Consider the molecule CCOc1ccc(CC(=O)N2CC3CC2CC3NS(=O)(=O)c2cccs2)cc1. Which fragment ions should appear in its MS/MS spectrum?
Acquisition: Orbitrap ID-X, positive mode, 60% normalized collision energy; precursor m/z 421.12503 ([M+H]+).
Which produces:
INTENSE (30-100%) at m/z 107.04890; 135.08023.
MODERATE (5-30%) at m/z 67.05399; 68.04923; 70.06490; 96.08055; 146.95670; 259.05692.
